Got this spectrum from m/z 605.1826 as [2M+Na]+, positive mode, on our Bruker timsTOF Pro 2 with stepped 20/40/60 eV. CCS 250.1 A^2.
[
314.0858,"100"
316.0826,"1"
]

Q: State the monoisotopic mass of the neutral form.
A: 291.0963
Q: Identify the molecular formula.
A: C12H21NO3S2
Q: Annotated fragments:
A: 314.0858 C12H21NNaO3S2+
